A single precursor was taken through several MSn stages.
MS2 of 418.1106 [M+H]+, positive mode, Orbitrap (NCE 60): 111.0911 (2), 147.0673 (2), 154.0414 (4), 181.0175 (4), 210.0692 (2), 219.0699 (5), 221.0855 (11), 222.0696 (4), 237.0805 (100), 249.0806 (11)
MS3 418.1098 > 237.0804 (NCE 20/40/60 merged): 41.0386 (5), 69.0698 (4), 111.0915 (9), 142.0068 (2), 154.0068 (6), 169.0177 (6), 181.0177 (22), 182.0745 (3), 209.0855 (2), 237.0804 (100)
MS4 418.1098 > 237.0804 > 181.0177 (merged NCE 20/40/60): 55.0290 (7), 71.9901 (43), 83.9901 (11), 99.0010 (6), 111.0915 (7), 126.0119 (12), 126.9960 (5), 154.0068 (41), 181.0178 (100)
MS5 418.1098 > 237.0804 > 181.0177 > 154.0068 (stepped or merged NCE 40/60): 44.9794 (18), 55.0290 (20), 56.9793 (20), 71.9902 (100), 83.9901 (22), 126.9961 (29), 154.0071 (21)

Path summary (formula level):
C19H21ClN5O2S+ -(C9H8ClNO)-> C10H13N4OS+ -(C4H8)-> C6H5N4OS+ -(CHN)-> C5H4N3OS+
Formula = C19H20ClN5O2S
Smiles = Cc1ccc(Cl)cc1NC(=O)Cn1cnc2nc(N3CCCCC3)sc2c1=O
